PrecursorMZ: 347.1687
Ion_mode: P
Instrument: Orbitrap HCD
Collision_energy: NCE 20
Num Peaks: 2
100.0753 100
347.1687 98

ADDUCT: [M+H]+
NEUTRAL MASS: 346.1617
FORMULA: C15H21F3N4O2
SMILES: O=C(CN1CCOCC1)N1CCC(n2ccc(C(F)(F)F)n2)CC1
